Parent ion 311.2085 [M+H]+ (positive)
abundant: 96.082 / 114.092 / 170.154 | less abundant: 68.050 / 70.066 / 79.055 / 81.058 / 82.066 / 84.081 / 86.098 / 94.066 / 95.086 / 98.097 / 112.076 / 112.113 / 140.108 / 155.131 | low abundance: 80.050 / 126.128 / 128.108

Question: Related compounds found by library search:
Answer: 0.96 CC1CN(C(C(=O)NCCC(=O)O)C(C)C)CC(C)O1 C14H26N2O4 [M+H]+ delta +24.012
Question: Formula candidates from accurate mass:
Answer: C12H27FN4O4 (-1.3 ppm), C15H26N4O3 (+2.4 ppm), C13H31N2O4P (-3.0 ppm), C15H29ClF2N2 (+8.0 ppm), C10H24F2N8O (-9.3 ppm); 13 CHNOPSFCl formulas within 10 ppm
Question: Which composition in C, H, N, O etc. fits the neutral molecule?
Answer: C15H26N4O3
Question: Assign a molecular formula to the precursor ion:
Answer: C15H27N4O3+
Question: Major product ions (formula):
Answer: 170.154 C10H20NO+, 114.092 C6H12NO+, 96.082 C6H10N+
Question: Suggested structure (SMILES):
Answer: CN(Cc1ncon1)C(=O)C(C(C)C)N1CC(C)OC(C)C1
Question: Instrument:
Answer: Bruker timsTOF Pro 2
Question: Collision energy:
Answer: 60 eV
Question: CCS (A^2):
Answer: 172.3
